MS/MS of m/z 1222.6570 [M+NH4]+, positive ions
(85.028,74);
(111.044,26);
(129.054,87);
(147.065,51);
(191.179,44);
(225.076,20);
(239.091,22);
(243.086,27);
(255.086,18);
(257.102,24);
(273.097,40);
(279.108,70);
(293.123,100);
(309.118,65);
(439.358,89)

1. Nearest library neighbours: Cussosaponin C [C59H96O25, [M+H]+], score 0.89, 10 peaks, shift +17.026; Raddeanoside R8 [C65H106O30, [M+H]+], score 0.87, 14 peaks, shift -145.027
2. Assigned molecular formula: C59H96O25
3. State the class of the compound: Terpene glycosides
4. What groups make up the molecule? ester; alcohol; glycoside
5. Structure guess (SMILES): CC1OC(OC2C(CO)OC(OC(=O)C34CCC(C)(C)CC3C3=CCC5C6(C)CCC(OC7OCC(O)C(O)C7OC7OC(CO)C(O)C(O)C7OC7OC(C)C(O)C(O)C7O)C(C)(C)C6CCC5(C)C3(C)CC4)C(O)C2O)C(O)C(O)C1O
6. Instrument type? Orbitrap ID-X
7. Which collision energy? NCE 20%
